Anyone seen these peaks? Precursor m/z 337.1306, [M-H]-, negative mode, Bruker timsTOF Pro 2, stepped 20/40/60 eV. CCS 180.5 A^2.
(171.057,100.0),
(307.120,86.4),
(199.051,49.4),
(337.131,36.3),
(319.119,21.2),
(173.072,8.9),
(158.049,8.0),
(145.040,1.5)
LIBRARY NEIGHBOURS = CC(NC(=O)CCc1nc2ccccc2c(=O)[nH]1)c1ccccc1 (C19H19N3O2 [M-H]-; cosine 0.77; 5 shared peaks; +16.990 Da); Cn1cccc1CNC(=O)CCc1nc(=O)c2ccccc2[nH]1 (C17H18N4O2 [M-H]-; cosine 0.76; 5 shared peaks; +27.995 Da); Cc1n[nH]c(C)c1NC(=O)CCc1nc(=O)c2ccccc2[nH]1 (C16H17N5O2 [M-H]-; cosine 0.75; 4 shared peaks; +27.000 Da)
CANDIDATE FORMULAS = C18H18N4O3 (0.0 ppm), C13H18F4N4O2 (+3.8 ppm), C13H24F2N4S2 (-9.4 ppm); 53 CHNOPSFCl formulas within 10 ppm
FORMULA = C18H18N4O3
FRAGMENTS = 319.119 C18H15N4O2-, 307.120 C17H15N4O2-, 199.051 C11H7N2O2-, 173.072 C10H9N2O-, 171.057 C10H7N2O-, 158.049 C9H6N2O-
NEUTRAL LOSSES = H2O (water) to 319.119, CH2O (formaldehyde) to 307.120
SMILES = O=C(CCc1nc2ccccc2c(=O)[nH]1)NC(CO)c1ccccn1
NAME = N-[2-hydroxy-1-(pyridin-2-yl)ethyl]-3-(4-oxo-3,4-dihydroquinazolin-2-yl)propanamide
